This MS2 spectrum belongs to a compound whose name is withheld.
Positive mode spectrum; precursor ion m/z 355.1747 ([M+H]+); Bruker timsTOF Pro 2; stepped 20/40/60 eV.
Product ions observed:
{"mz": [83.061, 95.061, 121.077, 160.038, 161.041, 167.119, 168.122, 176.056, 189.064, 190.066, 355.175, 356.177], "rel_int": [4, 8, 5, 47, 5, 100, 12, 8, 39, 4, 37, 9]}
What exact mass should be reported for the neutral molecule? 354.1667. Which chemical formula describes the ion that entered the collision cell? C17H22F3N4O+. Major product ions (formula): 189.064 C8H8F3N2+, 176.056 C7H7F3N2+, 167.119 C9H15N2O+, 160.038 C7H5F3N+, 83.061 C4H7N2+. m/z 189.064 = C8H8F3N2+. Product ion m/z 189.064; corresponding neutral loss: C9H14N2O. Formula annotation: C17H21F3N4O. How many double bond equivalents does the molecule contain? 8. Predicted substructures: secondary amine, pyridine, pyrazole, trifluoromethyl. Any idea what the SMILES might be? Cn1nccc1C1OCCCC1CNCc1ccnc(C(F)(F)F)c1. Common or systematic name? {[(2R,3S)-2-(1-methyl-1H-pyrazol-5-yl)oxan-3-yl]methyl}({[2-(trifluoromethyl)pyridin-4-yl]methyl})amine.
